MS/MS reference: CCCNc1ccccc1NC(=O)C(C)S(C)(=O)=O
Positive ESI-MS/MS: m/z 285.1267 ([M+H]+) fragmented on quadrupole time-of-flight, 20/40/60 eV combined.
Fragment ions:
Peak m/z|Rel. Int.
285.1272|100
121.0768|56
177.1032|39
145.0772|21
206.1422|17
94.0658|16
146.0844|15
243.0806|14
159.0928|14
108.0690|10
135.0565|9
150.1160|8
188.1317|6
151.1233|6
109.0763|6
187.1241|5
189.1388|5
92.0502|4
164.0952|4
119.0625|3
Collision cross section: 161.3
